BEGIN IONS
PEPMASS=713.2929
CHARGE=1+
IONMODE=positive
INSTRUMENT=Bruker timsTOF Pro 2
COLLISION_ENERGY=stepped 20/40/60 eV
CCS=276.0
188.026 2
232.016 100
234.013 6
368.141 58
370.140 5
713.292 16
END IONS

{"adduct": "[2M+Na]+", "formula": "C18H23N3O2S", "precursor_ion": "C36H46N6NaO4S2+", "smiles": "Cn1cc(-c2nc(C(=O)OC3CC4CCC3(C)C4(C)C)cs2)cn1"}
